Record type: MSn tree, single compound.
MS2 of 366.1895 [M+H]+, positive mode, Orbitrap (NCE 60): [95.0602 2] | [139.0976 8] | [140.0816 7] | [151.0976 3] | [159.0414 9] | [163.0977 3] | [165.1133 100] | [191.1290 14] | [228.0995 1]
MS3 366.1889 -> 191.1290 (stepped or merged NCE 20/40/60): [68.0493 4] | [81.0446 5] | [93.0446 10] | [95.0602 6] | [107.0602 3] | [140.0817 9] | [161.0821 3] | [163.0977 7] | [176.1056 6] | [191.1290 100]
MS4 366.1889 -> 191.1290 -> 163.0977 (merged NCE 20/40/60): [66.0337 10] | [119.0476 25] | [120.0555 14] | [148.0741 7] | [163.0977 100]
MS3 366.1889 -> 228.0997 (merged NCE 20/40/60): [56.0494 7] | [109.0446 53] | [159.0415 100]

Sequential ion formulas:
C18H23F3N5+ -(C8H8F3N)-> C10H15N4+ -(C2H4)-> C8H11N4+
C18H23F3N5+ -(C6H10N4)-> C12H13F3N+
{"formula": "C18H22F3N5", "smiles": "C(c1ccccc1C(F)(F)F)N1CCN(c2nccc(N(C)C)n2)CC1"}
